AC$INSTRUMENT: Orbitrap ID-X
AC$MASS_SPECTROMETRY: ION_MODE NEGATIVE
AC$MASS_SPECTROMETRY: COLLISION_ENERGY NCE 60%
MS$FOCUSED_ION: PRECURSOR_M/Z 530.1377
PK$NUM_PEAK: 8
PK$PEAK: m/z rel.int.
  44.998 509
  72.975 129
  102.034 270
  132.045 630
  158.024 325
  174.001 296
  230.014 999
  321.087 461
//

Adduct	[M+HCOO]-
Formula	C27H23N3O4S
Smiles	COc1cccc(Cn2c(SCC(=O)NCc3ccccc3)nc3c(oc4ccccc43)c2=O)c1
